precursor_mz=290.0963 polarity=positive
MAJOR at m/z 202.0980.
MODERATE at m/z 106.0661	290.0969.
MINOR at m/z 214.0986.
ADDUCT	[M+H]+
FORMULA	C14H15N3O2S
FRAGMENTS	214.0986 C12H12N3O+; 202.0980 C11H12N3O+; 106.0661 C7H8N+
GROUPS	amide, thioether, benzene ring, pyrimidine
SMILES	CSCC(=O)Nc1ccc(Oc2ncccn2)cc1C
NAME	N-[2-methyl-4-(pyrimidin-2-yloxy)phenyl]-2-(methylsulfanyl)acetamide
INSTRUMENT	Bruker timsTOF Pro 2
COLLISION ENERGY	20 eV
CCS	175.6
